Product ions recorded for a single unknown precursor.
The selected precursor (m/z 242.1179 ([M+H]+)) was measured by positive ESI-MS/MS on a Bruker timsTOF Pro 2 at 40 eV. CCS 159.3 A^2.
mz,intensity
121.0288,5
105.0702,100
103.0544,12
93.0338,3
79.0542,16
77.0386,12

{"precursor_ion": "C15H16NO2+", "diagnostic_ions": "77.0386 = phenyl", "formula": "C15H15NO2", "rdbe": "9", "smiles": "Cc1ccc(CNC(=O)c2cccc(O)c2)cc1"}
